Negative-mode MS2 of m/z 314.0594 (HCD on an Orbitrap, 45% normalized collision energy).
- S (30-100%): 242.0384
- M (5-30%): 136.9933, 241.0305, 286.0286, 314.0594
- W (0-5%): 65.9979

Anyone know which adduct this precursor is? [M-H]-
What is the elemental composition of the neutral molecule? C15H13N3O3S
Q: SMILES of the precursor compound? c1(C(=O)OCC)sc2nc(-c3ccncc3)[nH]c(=O)c2c1C
